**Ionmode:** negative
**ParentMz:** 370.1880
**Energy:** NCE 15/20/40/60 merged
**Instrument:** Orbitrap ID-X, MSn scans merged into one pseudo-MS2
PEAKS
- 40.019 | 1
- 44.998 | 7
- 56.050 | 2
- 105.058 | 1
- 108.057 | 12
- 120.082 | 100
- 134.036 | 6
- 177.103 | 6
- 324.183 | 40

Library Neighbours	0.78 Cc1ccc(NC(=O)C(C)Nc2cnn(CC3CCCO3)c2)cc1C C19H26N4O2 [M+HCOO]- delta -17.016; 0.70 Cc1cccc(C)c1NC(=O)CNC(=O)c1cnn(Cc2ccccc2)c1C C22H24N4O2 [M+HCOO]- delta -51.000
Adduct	[M+HCOO]-
Formula	C18H23N5O
Smiles	Cc1cc(C)cc(NC(=O)N(C)C2CN(c3ccc(C)nn3)C2)c1
Name	1-(3,5-dimethylphenyl)-3-methyl-3-[1-(6-methylpyridazin-3-yl)azetidin-3-yl]urea
